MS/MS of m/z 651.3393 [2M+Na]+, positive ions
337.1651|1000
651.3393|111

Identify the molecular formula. C17H22N4O2
MS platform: Bruker timsTOF Pro 2
Collision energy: 20 eV
CCS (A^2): 278.3
